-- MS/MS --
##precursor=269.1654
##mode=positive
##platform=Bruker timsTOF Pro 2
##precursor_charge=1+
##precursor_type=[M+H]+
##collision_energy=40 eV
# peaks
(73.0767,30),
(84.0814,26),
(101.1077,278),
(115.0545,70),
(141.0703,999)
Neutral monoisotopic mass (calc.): 268.1576
Looking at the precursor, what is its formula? C17H21N2O+
What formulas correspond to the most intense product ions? 141.0703 C11H9+, 101.1077 C5H13N2+
m/z 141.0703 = C11H9+
Neutral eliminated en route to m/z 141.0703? C6H12N2O
Deduce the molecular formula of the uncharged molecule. C17H20N2O
Rings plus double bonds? 9
Present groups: amide, secondary amine, benzene ring
Propose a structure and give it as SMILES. O=C(Cc1cccc2ccccc12)N1CCCNCC1
